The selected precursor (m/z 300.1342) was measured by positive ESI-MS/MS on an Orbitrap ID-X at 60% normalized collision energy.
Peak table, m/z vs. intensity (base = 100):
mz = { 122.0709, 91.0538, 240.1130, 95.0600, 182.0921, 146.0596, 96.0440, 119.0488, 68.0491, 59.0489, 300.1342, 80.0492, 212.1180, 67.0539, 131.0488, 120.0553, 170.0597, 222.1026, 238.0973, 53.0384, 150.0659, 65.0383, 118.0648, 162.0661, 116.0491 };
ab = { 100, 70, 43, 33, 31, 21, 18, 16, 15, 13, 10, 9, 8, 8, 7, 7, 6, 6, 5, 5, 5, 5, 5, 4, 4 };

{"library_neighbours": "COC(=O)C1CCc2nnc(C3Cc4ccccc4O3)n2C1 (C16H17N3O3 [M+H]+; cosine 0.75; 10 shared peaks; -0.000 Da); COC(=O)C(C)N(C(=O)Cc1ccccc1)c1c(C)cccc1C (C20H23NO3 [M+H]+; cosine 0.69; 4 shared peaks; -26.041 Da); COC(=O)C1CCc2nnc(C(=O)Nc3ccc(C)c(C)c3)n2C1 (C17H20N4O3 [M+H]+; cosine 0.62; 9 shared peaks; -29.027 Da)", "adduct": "[M+H]+", "neutral_mass": "299.1270", "formula": "C16H17N3O3", "diagnostic_ions": "91.0538 = benzyl/tropylium", "smiles": "COC(=O)C1CCn2c(nnc2C2Cc3ccccc3O2)C1"}
